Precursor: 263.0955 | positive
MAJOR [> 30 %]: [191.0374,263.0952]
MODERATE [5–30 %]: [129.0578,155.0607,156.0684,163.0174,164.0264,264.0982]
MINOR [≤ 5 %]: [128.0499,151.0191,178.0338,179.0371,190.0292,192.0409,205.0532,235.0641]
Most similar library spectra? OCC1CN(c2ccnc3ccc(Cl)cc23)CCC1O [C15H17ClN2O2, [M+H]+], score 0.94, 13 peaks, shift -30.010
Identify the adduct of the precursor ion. [M+H]+
Which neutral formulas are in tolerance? C10H16FN2O3P (-0.1 ppm), C14H15ClN2O (+3.6 ppm), C13H15N2O2P (+4.2 ppm), C9H15ClF4N2 (+8.5 ppm); 25 CHNOPSFCl formulas within 10 ppm
Which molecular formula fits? C14H15ClN2O
Write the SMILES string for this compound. OC1CCN(c2ccnc3cc(Cl)ccc23)CC1
Which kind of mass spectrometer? Bruker timsTOF Pro 2
Energy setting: stepped 20/40/60 eV
